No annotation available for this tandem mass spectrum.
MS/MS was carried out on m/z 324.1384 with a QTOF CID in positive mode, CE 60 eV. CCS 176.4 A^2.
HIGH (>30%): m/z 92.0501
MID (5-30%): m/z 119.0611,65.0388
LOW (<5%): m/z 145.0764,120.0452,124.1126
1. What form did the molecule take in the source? [M+H]+
2. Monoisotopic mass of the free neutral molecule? 323.1304
3. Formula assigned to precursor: C15H22N3O3S+
4. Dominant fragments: 119.0611 C7H7N2+; 92.0501 C6H6N+; 65.0388 C5H5+
5. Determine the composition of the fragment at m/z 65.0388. C5H5+
6. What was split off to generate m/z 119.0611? C8H15NO3S
7. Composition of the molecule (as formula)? C15H21N3O3S
8. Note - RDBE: 7
9. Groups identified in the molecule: amide, tertiary amine, pyridine, pyrrolidine
10. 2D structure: Cc1cccc(C(=O)NC2CS(=O)(=O)CC2N2CCCC2)n1
